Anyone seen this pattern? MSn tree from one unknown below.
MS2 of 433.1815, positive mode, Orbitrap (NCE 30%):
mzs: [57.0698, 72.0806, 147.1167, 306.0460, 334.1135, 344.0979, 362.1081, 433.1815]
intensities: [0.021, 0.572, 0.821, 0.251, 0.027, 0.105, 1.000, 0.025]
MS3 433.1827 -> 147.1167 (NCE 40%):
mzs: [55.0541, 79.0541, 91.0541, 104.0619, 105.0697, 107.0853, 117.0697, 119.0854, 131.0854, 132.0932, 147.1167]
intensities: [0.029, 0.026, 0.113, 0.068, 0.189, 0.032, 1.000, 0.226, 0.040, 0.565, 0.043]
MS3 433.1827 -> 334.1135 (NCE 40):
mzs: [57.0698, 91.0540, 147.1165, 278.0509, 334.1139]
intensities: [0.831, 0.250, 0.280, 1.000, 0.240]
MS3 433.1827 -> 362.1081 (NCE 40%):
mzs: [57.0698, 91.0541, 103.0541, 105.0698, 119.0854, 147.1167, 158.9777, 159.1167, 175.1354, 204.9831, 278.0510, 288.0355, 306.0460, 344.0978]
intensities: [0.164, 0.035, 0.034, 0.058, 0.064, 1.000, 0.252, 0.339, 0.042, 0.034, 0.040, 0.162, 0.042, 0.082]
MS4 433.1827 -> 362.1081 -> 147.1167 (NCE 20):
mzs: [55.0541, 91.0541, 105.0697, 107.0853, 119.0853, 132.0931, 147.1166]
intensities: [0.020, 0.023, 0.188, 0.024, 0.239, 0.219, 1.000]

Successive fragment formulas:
C22H30ClN4OS+ -(C11H15ClN4OS)-> C11H15+
C22H30ClN4OS+ -(C5H9NO)-> C17H21ClN3S+
C22H30ClN4OS+ -(C4H9N)-> C18H21ClN3OS+ -(C7H6ClN3OS)-> C11H15+
1. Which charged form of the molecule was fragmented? [M+H]+
2. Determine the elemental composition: C22H29ClN4OS
3. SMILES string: CSc1ncc(Cl)c(C(=O)NCC(c2ccc(C(C)(C)C)cc2)N2CCCC2)n1
